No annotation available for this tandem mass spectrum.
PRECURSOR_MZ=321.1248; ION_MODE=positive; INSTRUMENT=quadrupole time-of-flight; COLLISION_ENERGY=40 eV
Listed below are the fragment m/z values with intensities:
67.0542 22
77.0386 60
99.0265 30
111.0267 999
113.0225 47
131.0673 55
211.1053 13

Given [M+H]+, one obtains M = 321.1248 - 1.0073 = 320.1175 Da.
Of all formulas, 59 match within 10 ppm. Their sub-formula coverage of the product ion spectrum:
C16H23ClF2S -0.6 ppm, 100%
C14H19F3N2OS +1.6 ppm, 100%
C12H16N8OS +2.3 ppm, 100%
Coverage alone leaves C14H19F3N2OS and C16H23ClF2S tied. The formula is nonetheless C14H19F3N2OS (+1.6 ppm, RDBE 5).
Fragment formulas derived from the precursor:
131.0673 C7H9F2+, loss of C7H11FN2OS
111.0267 C6H7S+, loss of C8H13F3N2O
77.0386 C6H5+, loss of C8H15F3N2OS
Which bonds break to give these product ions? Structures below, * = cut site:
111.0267 *CCc1cccs1
Our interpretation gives 3-[2-(thiophen-2-yl)ethyl]-1-[4-(trifluoromethyl)cyclohexyl]urea (C14H19F3N2OS): O=C(NCCc1cccs1)NC1CCC(C(F)(F)F)CC1
Alternative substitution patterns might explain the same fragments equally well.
